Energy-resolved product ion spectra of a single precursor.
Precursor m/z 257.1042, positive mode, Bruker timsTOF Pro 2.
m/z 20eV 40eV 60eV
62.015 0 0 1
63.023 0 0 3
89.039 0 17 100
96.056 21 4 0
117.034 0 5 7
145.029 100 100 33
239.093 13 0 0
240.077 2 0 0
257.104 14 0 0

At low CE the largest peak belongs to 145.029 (C9H5O2+); by high CE, 89.039 (C7H5+) is largest.
adduct	[M+H]+
fragments	239.093 C13H11N4O+, 145.029 C9H5O2+, 96.056 C4H6N3+, 89.039 C7H5+
formula	C13H12N4O2
smiles	Cn1cnc(CNC(=O)c2coc3ccccc23)n1
